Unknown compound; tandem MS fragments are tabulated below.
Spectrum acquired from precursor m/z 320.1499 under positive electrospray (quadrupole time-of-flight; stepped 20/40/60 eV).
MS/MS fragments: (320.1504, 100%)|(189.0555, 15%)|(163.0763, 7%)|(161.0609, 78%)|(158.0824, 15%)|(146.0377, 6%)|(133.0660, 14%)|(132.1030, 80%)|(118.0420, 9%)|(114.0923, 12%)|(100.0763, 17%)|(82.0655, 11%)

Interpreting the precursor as [M+H]+ gives M = 320.1499 - 1.0073, i.e. 319.1426 Da.
Mass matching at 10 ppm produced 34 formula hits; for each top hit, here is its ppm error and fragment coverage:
C8H23FN5O5P +1.7 ppm, 85%
C17H21NO5 +2.0 ppm, 100%
C15H18FN5O2 -5.7 ppm, 94%
C16H22N3O2P -7.3 ppm, 94%
Most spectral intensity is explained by C17H21NO5; it sits at +2.0 ppm with RDBE 8.
Fragment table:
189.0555 C11H9O3+, loss of C6H13NO2
161.0609 C10H9O2+, loss of C7H13NO3
158.0824 C7H12NO3+, loss of C10H10O2
132.1030 C6H14NO2+, loss of C11H8O3
100.0763 C5H10NO+, loss of C12H12O4
Observed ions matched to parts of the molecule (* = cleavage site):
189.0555 *C(=O)Cc1coc2cc(OC)ccc12
161.0609 *Cc1coc2cc(OC)ccc12
158.0824 *C(=O)N1CC(OC)CC1CO
132.1030 *N1CC(OC)CC1CO
Assigned: 1-[(2S,4R)-2-(hydroxymethyl)-4-methoxypyrrolidin-1-yl]-2-(6-methoxy-1-benzofuran-3-yl)ethan-1-one / C17H21NO5 / COc1ccc2c(CC(=O)N3CC(OC)CC3CO)coc2c1
